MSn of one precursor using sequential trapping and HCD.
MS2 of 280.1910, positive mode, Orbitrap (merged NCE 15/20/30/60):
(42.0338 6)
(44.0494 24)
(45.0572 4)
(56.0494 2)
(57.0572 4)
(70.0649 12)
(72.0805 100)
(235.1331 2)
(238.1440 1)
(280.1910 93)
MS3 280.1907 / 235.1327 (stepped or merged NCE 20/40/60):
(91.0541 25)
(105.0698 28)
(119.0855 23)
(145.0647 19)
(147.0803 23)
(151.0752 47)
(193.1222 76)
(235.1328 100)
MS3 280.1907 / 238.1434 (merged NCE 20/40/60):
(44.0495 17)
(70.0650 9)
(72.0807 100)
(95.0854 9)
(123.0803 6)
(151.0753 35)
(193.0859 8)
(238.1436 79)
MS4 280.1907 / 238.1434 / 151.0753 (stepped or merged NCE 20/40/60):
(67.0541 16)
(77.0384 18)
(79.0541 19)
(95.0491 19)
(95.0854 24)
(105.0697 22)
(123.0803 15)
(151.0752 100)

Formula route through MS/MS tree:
C16H26NO3+, minus C2H7N gives C14H19O3+
C16H26NO3+, minus C3H6 gives C13H20NO3+, minus C4H9NO gives C9H11O2+
{"adduct": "[M+H]+", "formula": "C16H25NO3", "class": "Prenol lipids / Monoterpenoids", "smiles": "c1(OC(C)=O)cc(C(C)C)c(OCCN(C)C)cc1C", "name": "Moxisylyte"}
